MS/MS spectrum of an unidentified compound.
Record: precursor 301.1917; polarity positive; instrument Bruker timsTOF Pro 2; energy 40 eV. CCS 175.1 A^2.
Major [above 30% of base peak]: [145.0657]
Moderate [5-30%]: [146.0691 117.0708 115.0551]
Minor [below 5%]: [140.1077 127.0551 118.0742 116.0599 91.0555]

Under [M+H]+, neutral M equals 301.1917 - 1.0073 = 300.1844 Da.
Within 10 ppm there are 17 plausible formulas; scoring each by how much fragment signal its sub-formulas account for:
C9H26FN6O2P +1.8 ppm, 70%
C18H24N2O2 +2.2 ppm, 94%
C8H22F2N8O2 +3.5 ppm, 86%
C13H25ClN6 +5.0 ppm, 67%
The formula C18H24N2O2 best accounts for the observed fragments, at +2.2 ppm and RDBE 8.
Identify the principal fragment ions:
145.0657 C10H9O+, loss of C8H16N2O
127.0551 C10H7+, loss of C8H18N2O2
117.0708 C9H9+, loss of C9H16N2O2
115.0551 C9H7+, loss of C9H18N2O2
91.0555 C7H7+, loss of C11H18N2O2
Structural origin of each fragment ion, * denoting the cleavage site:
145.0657 *C(C)c1cc2ccccc2o1
Pretty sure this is N-(4-{[(1S)-1-(1-benzofuran-2-yl)ethyl]amino}cyclohexyl)acetamide, C18H24N2O2, SMILES CC(=O)NC1CCC(NC(C)c2cc3ccccc3o2)CC1.
Stereo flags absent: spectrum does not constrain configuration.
